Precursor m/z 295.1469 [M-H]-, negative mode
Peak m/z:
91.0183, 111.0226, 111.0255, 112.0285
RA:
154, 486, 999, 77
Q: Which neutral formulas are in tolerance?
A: C8H21FN8OS (-0.4 ppm), C15H21FN2O3 (+1.9 ppm), C10H25ClN6S (-2.8 ppm), C15H24N2O2S (-5.6 ppm), C13H18F2N6 (-6.5 ppm); 24 CHNOPSFCl formulas within 10 ppm
Q: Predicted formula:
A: C15H21FN2O3
Q: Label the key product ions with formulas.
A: 111.0255 C6H4FO-; 91.0183 C6H3O-
Q: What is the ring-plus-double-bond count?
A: 6
Q: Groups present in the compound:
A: amide, benzene ring, aryl fluoride
Q: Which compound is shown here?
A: 2-acetamido-N-[2-(3-fluorophenoxy)butyl]propanamide
Q: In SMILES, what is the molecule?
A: O=C(C)NC(C)C(=O)NCC(CC)Oc1cccc(F)c1
Q: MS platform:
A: Bruker timsTOF Pro 2
Q: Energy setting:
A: 40 eV
Q: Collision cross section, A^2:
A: 173.9
